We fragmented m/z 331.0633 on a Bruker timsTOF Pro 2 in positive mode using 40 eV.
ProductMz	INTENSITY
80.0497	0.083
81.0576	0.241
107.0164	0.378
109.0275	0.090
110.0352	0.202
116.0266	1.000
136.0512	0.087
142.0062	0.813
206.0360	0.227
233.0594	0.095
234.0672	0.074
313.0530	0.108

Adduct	[M+H]+
Formula	C12H15ClN4O3S
Groups	amide, pyrazole, aryl chloride
Name	4-chloro-N-[1-(2-methanesulfonylethyl)-1H-pyrazol-3-yl]-1-methyl-1H-pyrrole-2-carboxamide
Smiles	Cn1cc(Cl)cc1C(=O)Nc1ccn(CCS(C)(=O)=O)n1
